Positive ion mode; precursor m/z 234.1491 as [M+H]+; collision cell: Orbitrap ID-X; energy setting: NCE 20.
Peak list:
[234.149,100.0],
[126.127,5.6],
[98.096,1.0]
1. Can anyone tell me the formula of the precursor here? C14H20NO2+
2. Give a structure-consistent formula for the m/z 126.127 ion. C8H16N+
3. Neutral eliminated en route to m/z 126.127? C6H4O2
4. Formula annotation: C14H19NO2
5. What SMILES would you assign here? c1ccc2c(c1)OCC(CN1CCCCC1)O2
6. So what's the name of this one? Piperoxan
